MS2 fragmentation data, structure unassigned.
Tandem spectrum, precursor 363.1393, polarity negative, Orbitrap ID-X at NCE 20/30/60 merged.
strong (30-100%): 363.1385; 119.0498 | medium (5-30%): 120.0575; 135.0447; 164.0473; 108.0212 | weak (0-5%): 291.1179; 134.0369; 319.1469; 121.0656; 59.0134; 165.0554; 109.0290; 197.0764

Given [M-H]-, one obtains M = 363.1393 + 1.0073 = 364.1466 Da.
Searched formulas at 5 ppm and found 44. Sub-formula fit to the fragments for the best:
C13H19F3N6O3 -1.4 ppm, 98%
C16H29O5PS -2.1 ppm, 98%
C23H21FO3 -2.5 ppm, 98%
C17H29ClO4S -2.6 ppm, 98%
Both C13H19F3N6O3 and C23H21FO3 rationalize the MS/MS pattern to the same extent, and the correct formula is C23H21FO3 (-2.5 ppm, RDBE 13).
Main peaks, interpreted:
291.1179 C23H15-, loss of FH5O3
164.0473 C9H8O3-, loss of C14H12F
135.0447 C8H7O2-, loss of C15H13FO
120.0575 C8H8O-, loss of C15H12FO2
119.0498 C8H7O-, loss of C15H13FO2
Cleaved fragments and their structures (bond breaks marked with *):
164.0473 *Oc1ccc(CCC(=O)O)cc1
We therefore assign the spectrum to Cc1ccc(-c2ccc(F)cc2COc2ccc(CCC(=O)O)cc2)cc1, a compound of formula C23H21FO3.
Any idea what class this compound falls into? Benzenoids > Benzene and substituted derivatives > Biphenyls and derivatives
